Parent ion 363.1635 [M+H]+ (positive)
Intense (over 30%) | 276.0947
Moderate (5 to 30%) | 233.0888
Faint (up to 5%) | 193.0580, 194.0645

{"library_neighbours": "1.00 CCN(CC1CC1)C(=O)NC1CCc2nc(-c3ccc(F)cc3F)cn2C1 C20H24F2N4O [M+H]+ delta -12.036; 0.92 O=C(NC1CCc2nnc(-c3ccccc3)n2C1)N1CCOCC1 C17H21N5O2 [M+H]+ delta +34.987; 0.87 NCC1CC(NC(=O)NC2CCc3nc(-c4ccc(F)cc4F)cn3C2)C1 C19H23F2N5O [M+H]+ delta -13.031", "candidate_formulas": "C13H26N6O2S2 (+1.0 ppm), C18H20F2N4O2 (+2.2 ppm), C14H29Cl2FN2O3 (+6.3 ppm), C15H24F2N4O2S (-7.1 ppm); 79 CHNOPSFCl formulas within 10 ppm", "formula": "C18H20F2N4O2", "fragments": "276.0947 C14H12F2N3O+, 233.0888 C13H11F2N2+", "groups": "urea, benzene ring, morpholine, imidazole, aryl fluoride", "smiles": "O=C(NC1CCc2nc(-c3ccc(F)cc3F)cn2C1)N1CCOCC1", "instrument": "Bruker timsTOF Pro 2", "collision_energy": "40 eV", "ccs": "188.2"}
